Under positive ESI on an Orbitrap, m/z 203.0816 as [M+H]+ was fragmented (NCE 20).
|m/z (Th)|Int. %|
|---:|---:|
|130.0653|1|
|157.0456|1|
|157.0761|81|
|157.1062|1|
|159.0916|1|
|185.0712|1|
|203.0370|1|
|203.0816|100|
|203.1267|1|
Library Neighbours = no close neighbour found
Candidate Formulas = C11H10N2O2 (+0.5 ppm), C8H14ClF3 (+3.5 ppm), C6H13F3N2S (-4.1 ppm), C6H11ClN6 (+4.7 ppm)
Formula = C11H10N2O2
Fragments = 157.0761 C10H9N2+
Groups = carboxylic acid; benzene ring; pyrazole
Smiles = c1ccc(-c2[nH]ncc2CC(=O)O)cc1
Name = 3-(Phenyl)-1H-pyrazole-4-acetic acid
